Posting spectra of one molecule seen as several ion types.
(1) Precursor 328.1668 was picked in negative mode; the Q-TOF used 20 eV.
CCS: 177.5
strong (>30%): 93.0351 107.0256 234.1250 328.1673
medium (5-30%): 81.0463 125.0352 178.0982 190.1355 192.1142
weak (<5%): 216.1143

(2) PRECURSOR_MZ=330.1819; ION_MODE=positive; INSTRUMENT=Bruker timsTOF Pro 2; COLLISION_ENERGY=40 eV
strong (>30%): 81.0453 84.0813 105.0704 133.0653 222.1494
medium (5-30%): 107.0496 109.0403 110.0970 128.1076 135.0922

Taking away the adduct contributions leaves 329.1741 from 328.1668 as [M-H]-, 329.1746 from 330.1819 as [M+H]+.
Candidate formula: C18H23N3O3
Exercise: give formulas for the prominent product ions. from the [M-H]- precursor, 234.1250 C12H16N3O2-, 192.1142 C10H14N3O-, 107.0256 C5H3N2O-, 93.0351 C6H5O-, 81.0463 C4H5N2-
Canonical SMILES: CC1(C)CN(C(=O)Cc2ccn[nH]2)CC(COc2ccccc2)O1
